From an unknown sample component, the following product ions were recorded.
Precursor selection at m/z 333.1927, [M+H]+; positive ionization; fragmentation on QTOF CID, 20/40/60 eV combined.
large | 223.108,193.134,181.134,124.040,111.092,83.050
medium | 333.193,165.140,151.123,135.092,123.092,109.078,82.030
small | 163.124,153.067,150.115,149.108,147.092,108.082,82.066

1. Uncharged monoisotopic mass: 332.1848
2. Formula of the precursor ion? C17H25N4O3+
3. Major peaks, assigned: 223.108 C11H15N2O3+, 193.134 C11H17N2O+, 181.134 C10H17N2O+, 111.092 C6H11N2+, 83.050 C5H7O+
4. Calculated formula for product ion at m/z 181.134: C10H17N2O+
5. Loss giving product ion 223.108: C6H10N2
6. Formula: C17H24N4O3
7. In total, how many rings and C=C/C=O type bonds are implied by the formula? 8
8. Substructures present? amide, pyrazole
9. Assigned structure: Cc1noc(C)c1C(=O)NCC1CCOC1c1c(C)nn(C)c1C
